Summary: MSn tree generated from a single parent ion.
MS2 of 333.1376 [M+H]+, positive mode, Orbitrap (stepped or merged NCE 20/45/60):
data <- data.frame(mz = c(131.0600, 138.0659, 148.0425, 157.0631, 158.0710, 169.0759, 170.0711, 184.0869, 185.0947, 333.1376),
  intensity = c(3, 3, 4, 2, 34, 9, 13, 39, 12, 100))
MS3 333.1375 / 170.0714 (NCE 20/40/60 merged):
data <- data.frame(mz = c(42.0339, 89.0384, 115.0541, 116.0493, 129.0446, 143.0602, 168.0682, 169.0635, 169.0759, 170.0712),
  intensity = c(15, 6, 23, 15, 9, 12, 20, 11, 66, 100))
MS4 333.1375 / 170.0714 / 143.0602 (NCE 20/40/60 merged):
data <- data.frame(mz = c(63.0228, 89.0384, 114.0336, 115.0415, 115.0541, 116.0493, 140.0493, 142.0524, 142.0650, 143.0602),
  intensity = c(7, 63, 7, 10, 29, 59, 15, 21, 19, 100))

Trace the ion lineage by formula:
C16H21N4O2S+, minus C6H13NO2S gives C10H8N3+, minus CHN gives C9H7N2+
1. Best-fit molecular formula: C16H20N4O2S
2. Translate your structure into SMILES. CN(CC1CN(c2ncnc3ccccc23)C1)S(=O)(=O)C1CC1
